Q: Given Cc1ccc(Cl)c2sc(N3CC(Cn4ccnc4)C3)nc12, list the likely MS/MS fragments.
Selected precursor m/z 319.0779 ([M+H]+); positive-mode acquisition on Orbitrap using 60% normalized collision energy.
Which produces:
41.0384	10
69.0443	8
81.0443	38
94.0647	6
106.0521	28
107.0599	6
109.0756	100
119.0600	25
121.0755	75
148.0212	6
183.9979	26
199.0087	8
208.9932	6
211.0089	36
222.0137	7
